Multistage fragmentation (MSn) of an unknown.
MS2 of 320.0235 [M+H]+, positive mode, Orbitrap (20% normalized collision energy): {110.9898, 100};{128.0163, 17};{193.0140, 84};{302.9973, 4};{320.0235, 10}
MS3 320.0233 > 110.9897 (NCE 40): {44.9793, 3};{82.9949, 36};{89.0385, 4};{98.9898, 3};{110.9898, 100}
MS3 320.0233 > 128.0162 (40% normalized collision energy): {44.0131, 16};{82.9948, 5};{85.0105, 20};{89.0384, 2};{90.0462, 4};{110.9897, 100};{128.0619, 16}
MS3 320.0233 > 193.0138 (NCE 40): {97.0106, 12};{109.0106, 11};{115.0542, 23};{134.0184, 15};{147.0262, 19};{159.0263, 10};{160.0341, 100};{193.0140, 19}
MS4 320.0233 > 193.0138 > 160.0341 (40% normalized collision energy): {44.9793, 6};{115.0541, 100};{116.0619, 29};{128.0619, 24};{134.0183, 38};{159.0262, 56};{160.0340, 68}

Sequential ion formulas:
C15H14NOS3+ -(C10H11NS2)-> C5H3OS+
C15H14NOS3+ -(C10H8S2)-> C5H6NOS+
C15H14NOS3+ -(C5H5NOS)-> C10H9S2+ -(HS)-> C10H8S+
1. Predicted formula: C15H13NOS3
2. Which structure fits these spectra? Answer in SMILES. O=C(NCCc1ccc(-c2cccs2)s1)c1cccs1
